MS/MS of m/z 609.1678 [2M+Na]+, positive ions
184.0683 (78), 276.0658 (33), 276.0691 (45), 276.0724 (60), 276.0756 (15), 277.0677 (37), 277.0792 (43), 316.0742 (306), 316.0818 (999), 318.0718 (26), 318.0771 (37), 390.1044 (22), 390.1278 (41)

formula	C12H17F2NO3S
precursor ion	C24H34F4N2NaO6S2+
rdbe	4
instrument	Bruker timsTOF Pro 2
collision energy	40 eV
ccs	221.7
